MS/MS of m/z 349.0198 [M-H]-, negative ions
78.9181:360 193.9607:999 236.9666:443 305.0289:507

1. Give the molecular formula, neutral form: C15H15BrN2O3
2. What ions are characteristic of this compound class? 78.9181 = bromide
3. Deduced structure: O=C(c1cc2cc(Br)ccc2[nH]1)N1CCC(C)(C(=O)O)C1
4. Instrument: Bruker timsTOF Pro 2
5. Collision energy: 40 eV
6. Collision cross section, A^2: 172.9
